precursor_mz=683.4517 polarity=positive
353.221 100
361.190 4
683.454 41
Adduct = [2M+Na]+
Neutral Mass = 330.2307
Formula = C20H30N2O2
Instrument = Bruker timsTOF Pro 2
Collision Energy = 20 eV
Ccs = 259.4
